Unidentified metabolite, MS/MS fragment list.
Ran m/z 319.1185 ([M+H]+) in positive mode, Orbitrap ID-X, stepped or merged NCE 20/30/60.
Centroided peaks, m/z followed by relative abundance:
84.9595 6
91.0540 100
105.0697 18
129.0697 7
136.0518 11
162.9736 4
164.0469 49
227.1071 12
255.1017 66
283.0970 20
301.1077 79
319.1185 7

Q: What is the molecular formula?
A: C17H18O6
Q: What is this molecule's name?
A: Agarotetrol
Q: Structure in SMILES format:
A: O=c1cc(CCc2ccccc2)oc2c1C(O)C(O)C(O)C2O
